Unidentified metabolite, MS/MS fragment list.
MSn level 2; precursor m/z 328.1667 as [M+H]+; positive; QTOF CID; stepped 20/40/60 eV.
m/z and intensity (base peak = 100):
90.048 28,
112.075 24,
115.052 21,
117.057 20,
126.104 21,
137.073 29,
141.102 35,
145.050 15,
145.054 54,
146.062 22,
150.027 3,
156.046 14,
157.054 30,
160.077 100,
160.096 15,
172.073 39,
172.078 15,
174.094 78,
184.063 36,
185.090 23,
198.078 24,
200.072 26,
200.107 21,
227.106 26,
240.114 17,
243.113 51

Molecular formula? C18H21N3O3. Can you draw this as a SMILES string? COc1ccc2[nH]cc(CC(=O)N3CCN(C(=O)C4CC4)C3)c2c1. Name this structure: 1-(3-cyclopropanecarbonylimidazolidin-1-yl)-2-(5-methoxy-1H-indol-3-yl)ethan-1-one.
